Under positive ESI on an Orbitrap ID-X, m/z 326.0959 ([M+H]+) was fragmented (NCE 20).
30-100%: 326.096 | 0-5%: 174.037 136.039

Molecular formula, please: C17H15N3O2S
Peak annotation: 136.039 C7H6NO2+
RDBE: 12
Annotated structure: COc1ncccc1C(=O)NCc1cncc(-c2ccsc2)c1
